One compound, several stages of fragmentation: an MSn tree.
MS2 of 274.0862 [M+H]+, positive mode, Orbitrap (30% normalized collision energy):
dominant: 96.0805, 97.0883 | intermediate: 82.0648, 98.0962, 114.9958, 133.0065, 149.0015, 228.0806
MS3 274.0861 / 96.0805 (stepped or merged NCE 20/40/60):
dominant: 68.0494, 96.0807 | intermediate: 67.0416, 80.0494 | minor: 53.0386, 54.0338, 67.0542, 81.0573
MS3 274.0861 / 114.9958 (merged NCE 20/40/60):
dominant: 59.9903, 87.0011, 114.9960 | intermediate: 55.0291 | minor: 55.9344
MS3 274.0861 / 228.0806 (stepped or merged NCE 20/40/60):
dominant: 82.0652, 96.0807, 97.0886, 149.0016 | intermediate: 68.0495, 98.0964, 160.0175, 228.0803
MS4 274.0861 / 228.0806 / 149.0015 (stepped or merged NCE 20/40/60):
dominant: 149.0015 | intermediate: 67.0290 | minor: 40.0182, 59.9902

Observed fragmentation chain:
C10H16N3O4S+, minus C4H6N2O4S gives C6H10N+
C10H16N3O4S+, minus C7H13NO3 gives C3H3N2OS+
C10H16N3O4S+, minus CH2O2 gives C9H14N3O2S+
Neutral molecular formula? C10H15N3O4S. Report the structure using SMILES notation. CCC1(C(=O)O)CCN(S(=O)(=O)c2cnc[nH]2)C1.
